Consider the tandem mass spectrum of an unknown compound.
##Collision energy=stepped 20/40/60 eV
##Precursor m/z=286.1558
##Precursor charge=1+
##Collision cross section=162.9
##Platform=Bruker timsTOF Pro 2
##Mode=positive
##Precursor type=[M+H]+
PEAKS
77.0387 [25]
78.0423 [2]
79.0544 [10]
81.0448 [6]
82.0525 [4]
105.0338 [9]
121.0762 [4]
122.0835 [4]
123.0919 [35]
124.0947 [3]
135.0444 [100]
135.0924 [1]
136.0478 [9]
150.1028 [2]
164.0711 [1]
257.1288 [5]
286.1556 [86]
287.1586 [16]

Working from [M+H]+: M = 286.1558 - 1.0073 = 285.1485 Da.
21 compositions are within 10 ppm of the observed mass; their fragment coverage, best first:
C16H19N3O2 +2.8 ppm, 86%
C13H20FN3O3 -1.2 ppm, 83%
C13H23N3O2S -9.0 ppm, 83%
C14H24NO3P -3.0 ppm, 61%
Result: C16H19N3O2 (+2.8 ppm, RDBE 9). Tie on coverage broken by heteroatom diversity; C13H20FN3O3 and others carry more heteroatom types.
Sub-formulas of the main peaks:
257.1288 C15H17N2O2+, loss of CH3N
135.0444 C8H7O2+, loss of C8H13N3
123.0919 C7H11N2+, loss of C9H9NO2
105.0338 C7H5O+, loss of C9H15N3O
81.0448 C4H5N2+, loss of C12H15NO2
79.0544 C6H7+, loss of C10H13N3O2
77.0387 C6H5+, loss of C10H15N3O2; phenyl
The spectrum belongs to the C16H19N3O2 compound c1cc(CNCC2CCCn3ccnc32)c2c(c1)OCO2.
